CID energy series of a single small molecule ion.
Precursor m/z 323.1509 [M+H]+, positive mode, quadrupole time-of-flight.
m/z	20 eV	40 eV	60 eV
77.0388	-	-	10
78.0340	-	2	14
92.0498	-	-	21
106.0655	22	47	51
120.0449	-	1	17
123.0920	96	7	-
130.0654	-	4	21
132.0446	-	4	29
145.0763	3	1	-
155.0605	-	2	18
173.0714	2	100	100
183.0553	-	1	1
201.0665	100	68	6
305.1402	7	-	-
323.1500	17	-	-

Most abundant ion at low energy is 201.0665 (C11H9N2O2+); at high energy it is 173.0714 (C10H9N2O+).
FORMULA	C18H18N4O2
SMILES	CC(NC(=O)CCc1nc2ccccc2c(=O)[nH]1)c1ccccn1
